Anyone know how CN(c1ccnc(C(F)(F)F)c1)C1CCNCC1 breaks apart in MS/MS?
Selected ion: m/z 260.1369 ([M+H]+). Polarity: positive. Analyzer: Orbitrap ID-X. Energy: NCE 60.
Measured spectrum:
Product m/z	Abundance	assignment
42.0337	15	C2H4N+
55.0540	100	C4H7+
56.0493	69	C3H6N+
67.0539	8	C5H7+
84.0805	66	C5H10N+
157.0569	6	C7H7F2N2+
175.0676	34
177.0633	48	C7H8F3N2+
